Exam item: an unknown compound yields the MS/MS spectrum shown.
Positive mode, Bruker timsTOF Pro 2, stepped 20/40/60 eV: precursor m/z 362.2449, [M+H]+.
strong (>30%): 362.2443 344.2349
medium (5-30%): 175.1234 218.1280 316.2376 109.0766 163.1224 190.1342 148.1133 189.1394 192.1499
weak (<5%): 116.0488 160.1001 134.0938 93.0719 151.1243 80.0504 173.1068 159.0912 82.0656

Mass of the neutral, [M+H]+ basis: 362.2449 - 1.0073 = 361.2376 Da
The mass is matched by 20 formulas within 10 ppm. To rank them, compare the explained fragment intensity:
C20H31N3O3 +3.0 ppm, 100%
C13H28FN9O2 +7.3 ppm, 75%
C18H28FN7 -3.9 ppm, 74%
Best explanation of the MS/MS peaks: C20H31N3O3 (+3.0 ppm, RDBE 7).
Sub-formulas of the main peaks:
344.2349 C20H30N3O2+, loss of water (H2O)
316.2376 C19H30N3O+, loss of formic acid (or H2O + CO) (CH2O2)
192.1499 C11H18N3+, loss of C9H14O3
190.1342 C11H16N3+, loss of C9H16O3
175.1234 C11H15N2+, loss of C9H17NO3
163.1224 C10H15N2+, loss of C10H17NO3
148.1133 C10H14N+, loss of C10H18N2O3
Which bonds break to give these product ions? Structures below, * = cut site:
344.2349 *C(=O)CC(C)(CC(C)C)C(=O)N1CCc2nc(C(C)(C)C)ncc2C1
316.2376 *CC(C)(CC(C)C)C(=O)N1CCc2nc(C(C)(C)C)ncc2C1
192.1499 *N1CCc2nc(C(C)(C)C)ncc2C1
190.1342 *N1CCc2nc(C(C)(C)C)ncc2C1
The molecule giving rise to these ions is CC(C)CC(C)(CC(=O)O)C(=O)N1CCc2nc(C(C)(C)C)ncc2C1 (C20H31N3O3).
Isomers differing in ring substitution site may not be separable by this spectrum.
